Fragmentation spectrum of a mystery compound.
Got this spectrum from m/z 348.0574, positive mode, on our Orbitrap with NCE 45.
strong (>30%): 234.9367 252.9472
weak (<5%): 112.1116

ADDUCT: [M+H]+
NEUTRAL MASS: 347.0495
PRECURSOR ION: C16H15ClN3O2S+
FORMULA: C16H14ClN3O2S
RDBE: 11
GROUPS: amide; benzene ring; aryl chloride
SMILES: Cc1ccc(OCC(=O)Nc2c(Cl)ccc3nsnc23)cc1C
